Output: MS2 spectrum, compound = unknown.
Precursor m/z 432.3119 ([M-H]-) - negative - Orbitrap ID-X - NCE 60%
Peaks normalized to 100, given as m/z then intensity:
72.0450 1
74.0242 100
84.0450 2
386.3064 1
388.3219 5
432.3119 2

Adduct [M-H]- -> M = 432.3119 + 1.0073 = 433.3192 Da
We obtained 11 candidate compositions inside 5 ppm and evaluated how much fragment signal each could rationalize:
C26H43NO4 -0.1 ppm, 100%
C19H43N7O2S -1.7 ppm, 100%
C21H44ClN5O2 +1.9 ppm, 100%
Fragment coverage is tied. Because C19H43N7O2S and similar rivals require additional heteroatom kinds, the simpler C26H43NO4 is chosen (-0.1 ppm; RDBE 6).
Identify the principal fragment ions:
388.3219 C25H42NO2-, loss of carbon dioxide (CO2)
74.0242 C2H4NO2-, loss of C24H38O2; glycinate
Substructures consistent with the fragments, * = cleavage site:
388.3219 *CNC(=O)CCC(C)C1CCC2C3CCC4CC(O)CCC4(C)C3CCC12C
74.0242 *NCC(=O)O
Name: Glycolithocholic acid; Formula: C26H43NO4; SMILES: CC(CCC(=O)NCC(=O)O)C1CCC2C3CCC4CC(O)CCC4(C)C3CCC12C
Where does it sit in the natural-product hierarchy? Terpenoids > Steroids
